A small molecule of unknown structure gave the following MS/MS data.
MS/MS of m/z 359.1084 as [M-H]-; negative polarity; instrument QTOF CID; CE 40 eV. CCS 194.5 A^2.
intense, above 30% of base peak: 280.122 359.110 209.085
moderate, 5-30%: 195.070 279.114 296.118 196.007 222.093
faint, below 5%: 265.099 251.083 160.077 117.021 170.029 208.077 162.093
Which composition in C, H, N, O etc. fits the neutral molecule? C18H20N2O4S. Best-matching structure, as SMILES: CCN(C)C(=O)c1cccc(C(=O)Nc2ccc(S(C)(=O)=O)cc2)c1.
